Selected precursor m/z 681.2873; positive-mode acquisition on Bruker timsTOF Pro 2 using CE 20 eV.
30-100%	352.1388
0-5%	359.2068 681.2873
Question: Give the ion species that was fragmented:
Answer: [2M+Na]+
Question: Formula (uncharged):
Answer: C16H19N5O3
